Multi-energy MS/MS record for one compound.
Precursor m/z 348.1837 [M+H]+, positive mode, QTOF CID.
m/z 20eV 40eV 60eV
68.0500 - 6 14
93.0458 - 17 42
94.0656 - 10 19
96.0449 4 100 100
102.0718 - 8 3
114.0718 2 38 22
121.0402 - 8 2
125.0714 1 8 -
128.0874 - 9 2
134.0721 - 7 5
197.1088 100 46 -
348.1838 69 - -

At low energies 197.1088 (C10H14FN2O+) dominates the spectrum; 96.0449 (C5H6NO+) does so at high energies.
{"fragments": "197.1088 C10H14FN2O+; 114.0718 C6H9FN+; 96.0449 C5H6NO+; 94.0656 C6H8N+; 68.0500 C4H6N+", "formula": "C17H22FN5O2", "smiles": "c1(CN2CC(F)CC2CN(C)C(=O)c2cnc(C)cn2)cc(C)no1"}
